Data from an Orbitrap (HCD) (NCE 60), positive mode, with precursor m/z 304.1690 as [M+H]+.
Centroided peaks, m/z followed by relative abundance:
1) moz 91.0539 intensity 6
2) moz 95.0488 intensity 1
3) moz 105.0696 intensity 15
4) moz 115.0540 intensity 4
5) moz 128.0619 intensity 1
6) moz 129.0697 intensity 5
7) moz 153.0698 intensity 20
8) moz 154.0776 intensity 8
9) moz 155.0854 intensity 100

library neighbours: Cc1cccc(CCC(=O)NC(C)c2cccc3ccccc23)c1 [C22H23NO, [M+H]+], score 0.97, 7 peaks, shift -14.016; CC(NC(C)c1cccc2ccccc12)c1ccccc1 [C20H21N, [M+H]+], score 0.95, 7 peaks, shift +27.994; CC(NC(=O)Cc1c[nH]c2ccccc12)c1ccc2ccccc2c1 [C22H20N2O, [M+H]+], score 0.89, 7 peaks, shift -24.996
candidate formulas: C13H25N3O3S (+0.2 ppm), C11H19F2N7O (-0.6 ppm), C21H21NO (-1.9 ppm), C16H21F4N (+2.3 ppm), C8H20F3N7O2 (-4.4 ppm); 9 CHNOPSFCl formulas within 5 ppm
formula: C21H21NO
precursor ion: C21H22NO+
fragments: 155.0854 C12H11+, 154.0776 C12H10+, 153.0698 C12H9+, 105.0696 C8H9+, 91.0539 C7H7+
diagnostic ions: 91.0539 = benzyl/tropylium
rdbe: 12
smiles: c1cccc(CCC(=O)NC(C)c2ccc3ccccc3c2)c1
